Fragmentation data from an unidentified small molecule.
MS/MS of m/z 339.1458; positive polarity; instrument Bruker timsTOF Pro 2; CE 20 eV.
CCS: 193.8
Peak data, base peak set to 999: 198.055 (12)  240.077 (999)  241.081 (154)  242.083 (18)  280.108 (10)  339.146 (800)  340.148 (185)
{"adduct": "[M+H]+", "neutral_mass": "338.1379", "fragments": "240.077 C13H10N3O2+", "formula": "C18H18N4O3", "rdbe": "12", "smiles": "CC(=O)NC(C)(C)c1noc(-c2cccc(Oc3ccncc3)c2)n1"}
